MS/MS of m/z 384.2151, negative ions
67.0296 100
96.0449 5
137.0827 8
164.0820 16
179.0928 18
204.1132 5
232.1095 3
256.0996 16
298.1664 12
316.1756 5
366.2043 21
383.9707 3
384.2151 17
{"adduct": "[M-H]-", "candidate_formulas": "C19H27N7O2 (-0.6 ppm), C18H37ClFNO2S (+1.6 ppm), C24H29F2NO (+1.7 ppm), C12H32FN9S2 (+4.6 ppm); 24 CHNOPSFCl formulas within 5 ppm", "formula": "C19H27N7O2", "neutral_losses": "H2O (water) to 366.2043", "smiles": "CN(C)c1cc(N2CC(O)CC2CNC(=O)C2CC(n3ccnc3)C2)ncn1", "instrument": "Orbitrap ID-X", "collision_energy": "NCE 30"}
